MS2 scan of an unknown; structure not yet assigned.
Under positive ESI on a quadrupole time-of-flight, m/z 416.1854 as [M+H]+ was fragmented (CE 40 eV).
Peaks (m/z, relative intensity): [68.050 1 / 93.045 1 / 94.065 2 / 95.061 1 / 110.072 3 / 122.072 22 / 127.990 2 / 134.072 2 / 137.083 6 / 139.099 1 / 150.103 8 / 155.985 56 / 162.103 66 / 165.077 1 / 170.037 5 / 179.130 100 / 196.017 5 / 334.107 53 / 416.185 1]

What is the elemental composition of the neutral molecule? C21H26ClN5O2. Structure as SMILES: O=C(NCc1nnc(C2CC2)n1C1CC1)c1cnc(OC2CCCCC2)c(Cl)c1.
